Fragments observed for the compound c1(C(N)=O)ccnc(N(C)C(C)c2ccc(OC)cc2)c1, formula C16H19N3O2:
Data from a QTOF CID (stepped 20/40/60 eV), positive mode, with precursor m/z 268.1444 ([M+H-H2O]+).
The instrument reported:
77.0386	4
78.0339	86
105.0449	19
106.0288	16
118.0657	5
120.0810	11
145.0765	6
149.0715	100
175.0874	16
225.1030	23
250.1343	13
268.1451	25
CCS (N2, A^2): 159.9
